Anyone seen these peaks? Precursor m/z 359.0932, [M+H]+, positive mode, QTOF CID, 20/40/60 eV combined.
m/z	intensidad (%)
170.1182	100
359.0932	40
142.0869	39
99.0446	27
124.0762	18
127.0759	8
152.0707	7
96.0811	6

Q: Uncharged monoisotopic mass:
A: 358.0851
Q: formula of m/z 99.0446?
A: C5H7O2+
Q: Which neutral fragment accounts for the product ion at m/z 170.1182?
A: C7H5Cl2NO
Q: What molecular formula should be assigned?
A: C16H20Cl2N2O3
Q: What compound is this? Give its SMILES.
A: CCOC(=O)C1CCCN(CC(=O)Nc2cc(Cl)ccc2Cl)C1
Q: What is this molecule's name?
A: ethyl 1-{[(2,5-dichlorophenyl)carbamoyl]methyl}piperidine-3-carboxylate
